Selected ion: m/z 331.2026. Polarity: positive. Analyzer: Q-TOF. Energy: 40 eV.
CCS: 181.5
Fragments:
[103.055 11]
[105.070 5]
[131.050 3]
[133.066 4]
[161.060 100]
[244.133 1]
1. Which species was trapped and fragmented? [M+H]+
2. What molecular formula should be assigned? C19H26N2O3
3. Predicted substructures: amide, benzene ring, piperidine
4. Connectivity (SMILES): CCNC(=O)CC1CCCCN1C(=O)c1cccc2c1CCOC2
